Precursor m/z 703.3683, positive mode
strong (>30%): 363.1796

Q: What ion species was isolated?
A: [2M+Na]+
Q: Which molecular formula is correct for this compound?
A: C19H24N4O2
Q: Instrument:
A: Bruker timsTOF Pro 2
Q: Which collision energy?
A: 40 eV
Q: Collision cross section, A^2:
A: 281.8
